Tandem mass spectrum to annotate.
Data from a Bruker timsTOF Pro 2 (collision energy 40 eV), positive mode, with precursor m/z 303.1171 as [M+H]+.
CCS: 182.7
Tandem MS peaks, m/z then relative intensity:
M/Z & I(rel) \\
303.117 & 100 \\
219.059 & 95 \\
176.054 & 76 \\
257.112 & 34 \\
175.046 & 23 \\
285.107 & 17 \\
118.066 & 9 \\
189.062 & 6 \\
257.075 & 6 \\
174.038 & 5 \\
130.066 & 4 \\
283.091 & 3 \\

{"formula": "C16H18N2O2S", "smiles": "Cc1cnccc1-c1ccc(C(=O)NC2CCCC2O)s1"}
